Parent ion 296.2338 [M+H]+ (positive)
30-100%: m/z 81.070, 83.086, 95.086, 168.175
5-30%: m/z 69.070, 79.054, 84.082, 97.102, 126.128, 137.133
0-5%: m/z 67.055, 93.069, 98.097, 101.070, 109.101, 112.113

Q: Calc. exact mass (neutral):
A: 295.2260
Q: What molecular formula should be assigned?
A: C16H29N3O2
Q: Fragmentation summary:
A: 168.175 C11H22N+, 95.086 C7H11+, 83.086 C6H11+, 81.070 C6H9+, 69.070 C5H9+
Q: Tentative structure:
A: COC(C)c1noc(CNC2CC(C)CCC2C(C)C)n1
Q: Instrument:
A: Bruker timsTOF Pro 2
Q: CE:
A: 40 eV
Q: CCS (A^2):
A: 174.8
